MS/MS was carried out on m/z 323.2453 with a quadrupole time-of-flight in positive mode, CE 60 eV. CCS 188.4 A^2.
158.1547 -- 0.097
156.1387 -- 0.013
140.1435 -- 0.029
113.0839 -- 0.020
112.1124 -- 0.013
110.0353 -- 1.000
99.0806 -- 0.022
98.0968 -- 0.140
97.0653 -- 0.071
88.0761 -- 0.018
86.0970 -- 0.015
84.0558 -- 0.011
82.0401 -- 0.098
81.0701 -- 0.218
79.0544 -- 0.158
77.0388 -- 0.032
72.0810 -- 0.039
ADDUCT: [M+H]+
NEUTRAL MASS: 322.2369
CANDIDATE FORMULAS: C14H31FN4O3 (0.0 ppm), C15H35N2O3P (-1.6 ppm), C16H35ClN2O2 (-2.1 ppm), C17H30N4O2 (+3.6 ppm), C12H31ClN8 (+6.2 ppm); 11 CHNOPSFCl formulas within 10 ppm
FORMULA: C17H30N4O2
PRECURSOR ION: C17H31N4O2+
FRAGMENTS: 110.0353 C4H4N3O+; 98.0968 C6H12N+; 82.0401 C3H4N3+; 81.0701 C6H9+; 79.0544 C6H7+
GROUPS: urea; pyrazole
SMILES: C1CCCC(CN(CCC)C(=O)Nc2cnn(C(C)(C)C)c2)O1
